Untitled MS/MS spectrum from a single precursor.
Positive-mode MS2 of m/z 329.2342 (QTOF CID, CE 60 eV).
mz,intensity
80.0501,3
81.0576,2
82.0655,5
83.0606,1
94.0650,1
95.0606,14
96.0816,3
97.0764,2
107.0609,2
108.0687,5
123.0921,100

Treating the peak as [M+H]+ leaves a neutral of 329.2342 - 1.0073 = 328.2269 Da.
Within 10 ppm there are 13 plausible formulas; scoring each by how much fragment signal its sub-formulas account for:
C16H29FN4O2 -1.6 ppm, 100%
C19H28N4O +1.9 ppm, 100%
C17H33N2O2P -3.2 ppm, 100%
C12H25FN10 +6.6 ppm, 100%
C19H28N4O and C12H25FN10 tie on the fragments. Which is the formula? C19H28N4O (+1.9 ppm, RDBE 8).
Main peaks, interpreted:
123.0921 C7H11N2+, loss of C12H18N2O
108.0687 C6H8N2+, loss of C13H21N2O
95.0606 C5H7N2+, loss of C14H22N2O
82.0655 C5H8N+, loss of C14H21N3O
80.0501 C5H6N+, loss of C14H23N3O
Fragment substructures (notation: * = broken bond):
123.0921 *Cc1cn(C)nc1CC
108.0687 *c1cn(C)nc1CC
Note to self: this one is CCc1nn(C)cc1CNCC1OCCN(C)C1c1ccccc1, C19H28N4O.
